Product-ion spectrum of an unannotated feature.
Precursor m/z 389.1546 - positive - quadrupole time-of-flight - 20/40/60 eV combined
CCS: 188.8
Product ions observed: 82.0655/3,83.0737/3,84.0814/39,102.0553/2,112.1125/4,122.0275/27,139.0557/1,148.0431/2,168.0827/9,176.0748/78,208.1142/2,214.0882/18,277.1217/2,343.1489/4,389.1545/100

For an [M+H]+ ion, the uncharged species has mass 389.1546 - 1.0073 = 388.1473 Da.
Formula: C17H25FN2O5S, +1.3 ppm, RDBE 6 (one of 127 candidates at 10 ppm).
Taking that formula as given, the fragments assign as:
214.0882 C10H13FNO3+, loss of C7H13NO2S
176.0748 C7H14NO2S+, loss of C10H12FNO3
168.0827 C9H11FNO+, loss of C8H15NO4S
122.0275 C3H8NO2S+, loss of C14H18FNO3
84.0814 C5H10N+, loss of C12H16FNO5S; tetrahydropyridinium (piperidine type)
What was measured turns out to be CCS(=O)(=O)N1CCC(N(CCOc2ccccc2F)CC(=O)O)CC1, i.e. C17H25FN2O5S.
